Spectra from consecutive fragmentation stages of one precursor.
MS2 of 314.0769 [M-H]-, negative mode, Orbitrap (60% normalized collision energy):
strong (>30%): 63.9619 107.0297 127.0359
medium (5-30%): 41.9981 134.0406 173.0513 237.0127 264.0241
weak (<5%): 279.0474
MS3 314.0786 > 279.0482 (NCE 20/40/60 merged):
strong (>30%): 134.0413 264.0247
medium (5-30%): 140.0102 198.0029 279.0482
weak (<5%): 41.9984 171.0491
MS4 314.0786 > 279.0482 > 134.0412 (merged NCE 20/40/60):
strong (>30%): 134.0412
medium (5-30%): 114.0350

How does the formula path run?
C13H14F2N3O2S- -(CH4F)-> C12H10FN3O2S-
So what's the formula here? C13H15F2N3O2S. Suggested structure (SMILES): c1(F)cc(F)c(C)cc1S(=O)(=O)Nc1cn(C)nc1CC.
